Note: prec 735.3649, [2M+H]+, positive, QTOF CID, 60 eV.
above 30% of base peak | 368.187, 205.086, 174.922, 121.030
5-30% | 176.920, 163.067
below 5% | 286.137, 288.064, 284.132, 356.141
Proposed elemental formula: C22H25NO4. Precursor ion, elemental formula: C44H51N2O8+. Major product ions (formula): 368.187 C22H26NO4+, 205.086 C12H13O3+, 121.030 C7H5O2+. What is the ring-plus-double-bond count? 11. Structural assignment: CC1CCN(C(=O)c2ccc(OC3CCOCC3)cc2)c2c(O)cccc21.
